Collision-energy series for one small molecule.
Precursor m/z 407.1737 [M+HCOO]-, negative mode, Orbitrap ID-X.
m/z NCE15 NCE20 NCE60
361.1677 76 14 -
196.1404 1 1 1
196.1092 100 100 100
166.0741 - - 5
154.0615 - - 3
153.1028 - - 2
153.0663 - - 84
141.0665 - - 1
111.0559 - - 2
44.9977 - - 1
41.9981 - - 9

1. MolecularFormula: C18H23FN4O3
2. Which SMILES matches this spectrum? CCc1ccc(NC(=O)N2CCC3(C2)NC(=O)N(C(C)C)C3=O)cc1F
